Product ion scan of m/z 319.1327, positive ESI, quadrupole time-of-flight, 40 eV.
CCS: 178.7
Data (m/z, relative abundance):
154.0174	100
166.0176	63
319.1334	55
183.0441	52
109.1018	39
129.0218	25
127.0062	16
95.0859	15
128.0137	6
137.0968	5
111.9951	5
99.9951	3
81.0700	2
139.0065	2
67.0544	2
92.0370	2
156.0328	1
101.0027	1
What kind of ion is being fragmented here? [M+H]+. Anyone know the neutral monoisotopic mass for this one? 318.1247. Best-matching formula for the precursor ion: C16H20ClN4O+. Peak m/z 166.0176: C7H5ClN3+. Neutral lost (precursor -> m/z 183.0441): C9H12O. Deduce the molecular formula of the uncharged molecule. C16H19ClN4O. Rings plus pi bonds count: 9. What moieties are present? amide; pyridine; aryl chloride. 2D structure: O=C(CC1CC2CCC1C2)NCc1nnc2ccc(Cl)cn12.
